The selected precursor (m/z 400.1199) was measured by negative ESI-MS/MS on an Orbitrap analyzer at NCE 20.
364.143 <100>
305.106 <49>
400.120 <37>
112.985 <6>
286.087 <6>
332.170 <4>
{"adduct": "[M+Cl]-", "neutral_mass": "365.1506", "candidate_formulas": "C18H24ClN3O3 (-0.3 ppm), C12H25F2NO9 (+2.1 ppm), C14H22F3N5OS (+2.1 ppm), C19H19N5O3 (+4.7 ppm); 35 CHNOPSFCl formulas within 5 ppm", "formula": "C18H24ClN3O3", "smiles": "CNC(=O)C1(NC(=O)CC(NC(C)=O)c2ccc(Cl)cc2)CCCC1", "name": "1-[3-(4-chlorophenyl)-3-acetamidopropanamido]-N-methylcyclopentane-1-carboxamide"}
